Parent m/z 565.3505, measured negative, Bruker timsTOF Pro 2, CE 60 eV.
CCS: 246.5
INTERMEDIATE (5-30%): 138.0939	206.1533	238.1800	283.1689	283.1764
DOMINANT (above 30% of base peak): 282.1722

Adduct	[2M-H]-
Formula	C15H25NO4
Fragments	282.1722 C15H24NO4-, 238.1800 C14H24NO2-, 206.1533 C13H20NO-, 138.0939 C8H12NO-
Smiles	C(CC1(C(=O)N2CCC(C(=O)O)CC2)CCCC1)OC
